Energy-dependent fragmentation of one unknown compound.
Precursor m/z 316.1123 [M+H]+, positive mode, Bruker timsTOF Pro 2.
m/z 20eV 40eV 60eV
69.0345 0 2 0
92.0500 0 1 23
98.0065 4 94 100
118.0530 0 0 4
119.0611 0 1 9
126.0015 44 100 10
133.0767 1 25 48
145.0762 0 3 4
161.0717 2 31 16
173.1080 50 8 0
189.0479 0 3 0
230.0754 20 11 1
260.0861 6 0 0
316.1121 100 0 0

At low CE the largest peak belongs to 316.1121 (C16H18N3O2S+); by high CE, 98.0065 (C4H4NS+) is largest.
{"formula": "C16H17N3O2S", "smiles": "c1cccc2c1N(C(=O)c1cnc(C)s1)CC(C)C(=O)N2C"}
